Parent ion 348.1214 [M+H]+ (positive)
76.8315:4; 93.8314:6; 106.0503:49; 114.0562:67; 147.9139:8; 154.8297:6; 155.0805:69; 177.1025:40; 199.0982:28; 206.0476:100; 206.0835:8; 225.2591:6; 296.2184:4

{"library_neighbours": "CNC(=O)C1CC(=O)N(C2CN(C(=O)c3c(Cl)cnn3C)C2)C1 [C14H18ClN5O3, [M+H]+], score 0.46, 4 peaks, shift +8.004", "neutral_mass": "347.1149", "formula": "C16H18ClN5O2", "precursor_ion": "C16H19ClN5O2+", "rdbe": "10", "name": "1-[1-(3-chloro-5-cyano-6-methylpyridin-2-yl)azetidin-3-yl]-N-methyl-5-oxopyrrolidine-3-carboxamide", "smiles": "C1C(=O)N(C2CN(c3nc(C)c(C#N)cc3Cl)C2)CC1C(=O)NC", "instrument": "Bruker timsTOF Pro 2", "collision_energy": "40 eV", "ccs": "236.6"}
